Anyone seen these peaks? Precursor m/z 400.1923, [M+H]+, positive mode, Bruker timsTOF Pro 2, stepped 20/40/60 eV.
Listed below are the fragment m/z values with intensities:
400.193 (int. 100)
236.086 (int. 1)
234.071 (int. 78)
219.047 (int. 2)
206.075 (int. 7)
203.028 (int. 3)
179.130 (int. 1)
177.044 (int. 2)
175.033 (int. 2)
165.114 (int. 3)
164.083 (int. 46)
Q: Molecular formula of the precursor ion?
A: C19H26N7OS+
Q: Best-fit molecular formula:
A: C19H25N7OS
Q: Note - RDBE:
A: 11
Q: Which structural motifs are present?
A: tertiary amine; piperidine; thiazole
Q: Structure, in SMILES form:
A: Cc1nc(C2CCCN(Cc3csc(-c4c(C)c(C)nn(C)c4=O)n3)C2)n[nH]1
